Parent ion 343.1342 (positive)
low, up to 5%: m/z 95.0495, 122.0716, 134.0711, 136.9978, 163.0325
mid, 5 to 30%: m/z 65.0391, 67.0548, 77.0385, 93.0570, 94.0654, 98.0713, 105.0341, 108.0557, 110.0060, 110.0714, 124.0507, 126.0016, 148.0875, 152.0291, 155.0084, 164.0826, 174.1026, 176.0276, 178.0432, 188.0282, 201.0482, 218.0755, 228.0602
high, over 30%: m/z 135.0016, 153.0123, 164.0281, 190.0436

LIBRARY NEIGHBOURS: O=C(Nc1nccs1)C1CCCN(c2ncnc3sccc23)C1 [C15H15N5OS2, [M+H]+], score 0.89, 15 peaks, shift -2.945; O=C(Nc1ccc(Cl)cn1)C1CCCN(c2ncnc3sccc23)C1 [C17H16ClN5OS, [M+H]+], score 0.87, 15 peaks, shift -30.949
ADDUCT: [M+H]+
FORMULA: C16H18N6OS
FRAGMENTS: 190.0436 C9H8N3S+, 164.0281 C7H6N3S+, 135.0016 C6H3N2S+
SMILES: Cc1cc(NC(=O)C2CCCN(c3ncnc4sccc34)C2)[nH]n1
NAME: N-(3-methyl-1H-pyrazol-5-yl)-1-{thieno[2,3-d]pyrimidin-4-yl}piperidine-3-carboxamide
INSTRUMENT: Bruker timsTOF Pro 2
COLLISION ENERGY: 60 eV
CCS: 180.7
